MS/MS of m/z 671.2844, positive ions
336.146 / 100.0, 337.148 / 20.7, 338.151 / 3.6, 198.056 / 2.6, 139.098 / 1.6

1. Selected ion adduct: [2M+H]+
2. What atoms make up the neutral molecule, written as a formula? C18H17N5O2
3. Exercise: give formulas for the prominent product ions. 336.146 C18H18N5O2+
4. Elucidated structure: O=C(NCc1nnc2n1CCC2)c1cccnc1Oc1ccccc1
5. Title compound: 2-phenoxy-N-({5H,6H,7H-pyrrolo[2,1-c][1,2,4]triazol-3-yl}methyl)pyridine-3-carboxamide
6. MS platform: Bruker timsTOF Pro 2
7. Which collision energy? 40 eV
8. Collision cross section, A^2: 240.0
